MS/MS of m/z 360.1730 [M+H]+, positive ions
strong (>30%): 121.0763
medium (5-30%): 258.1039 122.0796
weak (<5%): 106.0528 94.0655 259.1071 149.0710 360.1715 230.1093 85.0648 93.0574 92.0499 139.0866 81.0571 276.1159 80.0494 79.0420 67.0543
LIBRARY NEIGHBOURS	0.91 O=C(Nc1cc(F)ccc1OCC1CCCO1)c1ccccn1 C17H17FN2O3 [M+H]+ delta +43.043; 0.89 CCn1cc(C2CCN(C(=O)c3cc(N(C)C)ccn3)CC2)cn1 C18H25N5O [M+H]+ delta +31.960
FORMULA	C19H22FN3O3
FRAGMENTS	258.1039 C14H13FN3O+, 121.0763 C7H9N2+, 106.0528 C6H6N2+
SMILES	CN(C)c1ccnc(C(=O)Nc2cc(F)ccc2OCC2CCCO2)c1
INSTRUMENT	Bruker timsTOF Pro 2
COLLISION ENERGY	40 eV
CCS	182.2
